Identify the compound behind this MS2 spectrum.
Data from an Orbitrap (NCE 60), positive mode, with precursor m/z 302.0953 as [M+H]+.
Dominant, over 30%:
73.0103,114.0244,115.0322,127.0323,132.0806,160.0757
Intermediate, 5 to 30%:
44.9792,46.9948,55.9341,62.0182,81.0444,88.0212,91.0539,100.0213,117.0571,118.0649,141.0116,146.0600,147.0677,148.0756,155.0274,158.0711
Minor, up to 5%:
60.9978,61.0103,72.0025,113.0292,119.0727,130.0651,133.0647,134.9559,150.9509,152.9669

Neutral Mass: 301.0885
Precursor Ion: C15H16N3O2S+
Formula: C15H15N3O2S
Rdbe: 10
Groups: amide, benzene ring, indole, thiazole
Smiles: Cc1cnc(NC(=O)COc2cccc3c2ccn3C)s1
